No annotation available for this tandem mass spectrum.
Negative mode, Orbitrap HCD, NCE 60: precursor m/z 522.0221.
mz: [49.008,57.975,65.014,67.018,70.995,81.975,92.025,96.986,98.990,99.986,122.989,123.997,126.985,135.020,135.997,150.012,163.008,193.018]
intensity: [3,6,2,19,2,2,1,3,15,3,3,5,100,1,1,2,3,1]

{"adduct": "[M-H]-", "neutral_mass": "523.0290", "precursor_ion": "C19H16N5O7S3-", "fragments": "98.990 C4H3OS-, 67.018 C4H3O-, 57.975 CNS-", "formula": "C19H17N5O7S3", "rdbe": "14", "class": "Lactams / Beta lactams", "groups": "carboxylic acid; amide; lactam; thioether; furan; thiazole", "name": "Ceftiofur", "smiles": "CON=C(C(=O)NC1C(=O)N2C(C(=O)O)=C(CSC(=O)c3ccco3)CSC12)c1csc(N)n1"}
